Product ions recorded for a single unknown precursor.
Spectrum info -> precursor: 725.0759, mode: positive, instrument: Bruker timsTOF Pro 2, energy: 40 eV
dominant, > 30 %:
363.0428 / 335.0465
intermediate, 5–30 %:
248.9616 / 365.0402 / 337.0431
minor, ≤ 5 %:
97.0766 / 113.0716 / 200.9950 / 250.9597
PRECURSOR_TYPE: [2M+H]+. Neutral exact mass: 362.0339. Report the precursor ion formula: C26H31Cl2N4O12S2+. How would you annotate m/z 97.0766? C5H9N2+. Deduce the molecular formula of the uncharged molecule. C13H15ClN2O6S. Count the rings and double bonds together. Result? 7. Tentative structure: CC1CN(S(=O)(=O)c2ccc(OCC(=O)O)c(Cl)c2)CC(=O)N1. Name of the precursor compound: 2-{2-chloro-4-[(3-methyl-5-oxopiperazin-1-yl)sulfonyl]phenoxy}acetic acid.
